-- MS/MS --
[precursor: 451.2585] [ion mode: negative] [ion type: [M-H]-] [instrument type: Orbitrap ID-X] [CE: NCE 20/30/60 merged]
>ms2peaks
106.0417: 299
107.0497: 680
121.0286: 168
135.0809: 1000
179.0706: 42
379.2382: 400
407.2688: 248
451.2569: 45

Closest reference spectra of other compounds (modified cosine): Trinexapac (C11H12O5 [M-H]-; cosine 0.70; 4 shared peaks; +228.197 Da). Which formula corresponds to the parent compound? C27H36N2O4. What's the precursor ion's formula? C27H35N2O4-. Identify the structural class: Piperidines / Phenylpiperidines. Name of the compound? Repaglinide. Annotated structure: CCOc1cc(CC(=O)NC(CC(C)C)c2ccccc2N2CCCCC2)ccc1C(=O)O.
